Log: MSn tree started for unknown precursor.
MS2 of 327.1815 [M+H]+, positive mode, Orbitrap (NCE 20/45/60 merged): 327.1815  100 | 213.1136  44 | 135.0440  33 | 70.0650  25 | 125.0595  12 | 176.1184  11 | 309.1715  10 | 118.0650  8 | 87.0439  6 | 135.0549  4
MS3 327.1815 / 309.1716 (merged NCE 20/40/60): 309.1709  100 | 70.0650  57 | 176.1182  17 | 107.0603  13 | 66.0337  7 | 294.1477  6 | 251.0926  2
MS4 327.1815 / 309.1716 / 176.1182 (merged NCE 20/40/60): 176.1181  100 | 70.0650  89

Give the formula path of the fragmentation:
C18H23N4O2+, minus H2O gives C18H21N4O+
1. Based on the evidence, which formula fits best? C18H22N4O2
2. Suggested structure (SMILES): Cc1cccc(-c2nnc(C)c(N3CCC4(CC3)OCCO4)n2)c1
